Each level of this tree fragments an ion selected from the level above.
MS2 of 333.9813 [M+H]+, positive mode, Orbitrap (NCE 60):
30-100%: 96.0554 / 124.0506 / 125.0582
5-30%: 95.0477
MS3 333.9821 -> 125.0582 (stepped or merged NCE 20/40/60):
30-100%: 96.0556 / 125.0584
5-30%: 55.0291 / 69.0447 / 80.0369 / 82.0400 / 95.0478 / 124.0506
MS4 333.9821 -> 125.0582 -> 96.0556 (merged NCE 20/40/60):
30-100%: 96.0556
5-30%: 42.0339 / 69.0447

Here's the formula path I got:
C11H10Cl2N3O3S+ -(C6H3Cl2O2S)-> C5H7N3O+ -(CHO)-> C4H6N3+
{"formula": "C11H9Cl2N3O3S", "smiles": "COc1nccnc1NS(=O)(=O)c1cccc(Cl)c1Cl"}
